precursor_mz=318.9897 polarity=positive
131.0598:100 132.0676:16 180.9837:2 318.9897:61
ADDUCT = [M+H]+
FORMULA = C14H11BrN2S
PRECURSOR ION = C14H12BrN2S+
SMILES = c1(SCc2cn3ccccc3n2)ccc(Br)cc1
NAME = 4-bromophenyl imidazo[1,2-a]pyridin-2-ylmethyl sulfide
INSTRUMENT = Orbitrap ID-X
COLLISION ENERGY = 20% (normalized)
